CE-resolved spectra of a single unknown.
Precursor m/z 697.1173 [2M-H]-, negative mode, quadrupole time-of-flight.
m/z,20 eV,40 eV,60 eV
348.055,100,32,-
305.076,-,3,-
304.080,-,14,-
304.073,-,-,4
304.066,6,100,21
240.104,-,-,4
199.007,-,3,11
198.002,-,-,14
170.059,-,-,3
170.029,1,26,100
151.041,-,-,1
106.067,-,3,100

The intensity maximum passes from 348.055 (C16H14NO6S-) at low energy to 106.067 (C7H8N-) at high energy.
Q: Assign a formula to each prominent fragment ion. 348.055 C16H14NO6S-, 304.066 C15H14NO4S-, 199.007 C8H7O4S-, 170.029 C7H8NO2S-, 106.067 C7H8N-
Predicted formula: C16H15NO6S
Compound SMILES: Cc1ccc(NS(=O)(=O)c2cc3c(c(C(=O)O)c2)OCCO3)cc1
